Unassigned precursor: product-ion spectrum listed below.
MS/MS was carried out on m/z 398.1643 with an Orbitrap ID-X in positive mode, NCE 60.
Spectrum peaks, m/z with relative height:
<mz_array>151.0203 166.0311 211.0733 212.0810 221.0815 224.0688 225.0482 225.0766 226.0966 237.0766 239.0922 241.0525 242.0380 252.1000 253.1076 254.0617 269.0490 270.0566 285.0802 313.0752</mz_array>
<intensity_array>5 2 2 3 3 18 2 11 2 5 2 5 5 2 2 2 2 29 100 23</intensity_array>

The [M+H]+ assignment implies a neutral mass of 398.1643 - 1.0073 = 397.1570 Da.
Exam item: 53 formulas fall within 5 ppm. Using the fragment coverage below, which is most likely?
C20H23N5O2S -0.6 ppm, 98%
C12H27N7O4S2 +1.1 ppm, 79%
C19H27NO6S +2.8 ppm, 91%
The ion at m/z 242.0380 discriminates the candidates: C20H23N5O2S gives C12H8N3OS+, while C19H27NO6S offers no subformula.
C20H23N5O2S is favoured by the fragmentation data (-0.6 ppm; RDBE 12).
Sub-formulas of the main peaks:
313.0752 C15H13N4O2S+, loss of piperidine (C5H11N)
285.0802 C14H13N4OS+, loss of C6H11NO
242.0380 C12H8N3OS+, loss of C8H16N2O
237.0766 C13H9N4O+, loss of C7H15NOS
225.0766 C12H9N4O+, loss of C8H15NOS
221.0815 C13H9N4+, loss of C7H15NO2S
For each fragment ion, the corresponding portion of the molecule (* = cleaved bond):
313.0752 *C(=O)CSc1nnc(C)c2cnn(-c3ccccc3OC)c12
285.0802 *CSc1nnc(C)c2cnn(-c3ccccc3OC)c12
237.0766 *c1nnc(C)c2cnn(-c3ccccc3OC)c12
In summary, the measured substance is COc1ccccc1-n1ncc2c(C)nnc(SCC(=O)N3CCCCC3)c21, of composition C20H23N5O2S.
